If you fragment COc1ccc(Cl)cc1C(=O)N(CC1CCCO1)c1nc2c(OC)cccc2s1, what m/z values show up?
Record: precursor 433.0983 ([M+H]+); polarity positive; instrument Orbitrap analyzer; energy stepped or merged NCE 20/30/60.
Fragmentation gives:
strong (>30%): 169.0050 [C8H6ClO2+]
medium (5-30%): 433.0976 [C21H22ClN2O4S+] 355.1219 84.0804 [C5H10N+]
weak (<5%): 139.0055 125.9865 105.0444 113.0149 [C6H6Cl+] 129.0099 [C6H6ClO+]
